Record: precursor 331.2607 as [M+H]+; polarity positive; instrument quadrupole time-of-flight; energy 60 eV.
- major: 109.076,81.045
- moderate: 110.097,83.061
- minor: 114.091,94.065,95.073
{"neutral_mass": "330.2532", "fragments": "110.097 C7H12N+, 109.076 C6H9N2+, 83.061 C4H7N2+, 81.045 C4H5N2+", "formula": "C18H30N6", "rdbe": "7", "groups": "tertiary amine, piperidine, imidazole, pyrazole", "smiles": "CCn1cc(CN(C)CC2CCCN(C)C2c2cncn2C)cn1"}
